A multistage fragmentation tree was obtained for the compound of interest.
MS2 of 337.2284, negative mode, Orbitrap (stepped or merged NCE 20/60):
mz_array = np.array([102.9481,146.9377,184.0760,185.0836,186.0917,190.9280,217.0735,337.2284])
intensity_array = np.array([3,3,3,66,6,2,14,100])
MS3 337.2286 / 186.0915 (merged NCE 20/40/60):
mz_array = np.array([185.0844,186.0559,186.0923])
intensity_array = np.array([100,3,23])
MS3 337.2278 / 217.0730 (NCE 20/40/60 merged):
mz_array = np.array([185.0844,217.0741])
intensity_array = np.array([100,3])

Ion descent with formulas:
C22H29N2O-, minus C10H17N gives C12H12NO-
Adduct: [M-H]-. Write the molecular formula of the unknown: C22H30N2O. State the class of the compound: Organoheterocyclic compounds > Quinolines and derivatives. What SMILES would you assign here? Cc1[nH]c2c(C)cccc2c(=O)c1CN1CC2(C)CC1CC(C)(C)C2.
